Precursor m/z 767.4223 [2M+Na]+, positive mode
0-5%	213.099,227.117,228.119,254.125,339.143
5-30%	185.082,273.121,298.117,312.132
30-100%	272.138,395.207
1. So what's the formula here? C20H28N4O3
2. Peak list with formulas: 339.143 C16H20N4NaO3+, 272.138 C13H19N3NaO2+
3. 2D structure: c1c(C(C)(C)C)noc1NC(=O)CN(C)CC(=O)Nc1ccccc1CC
4. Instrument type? Bruker timsTOF Pro 2
5. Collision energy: 60 eV
6. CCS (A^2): 273.6
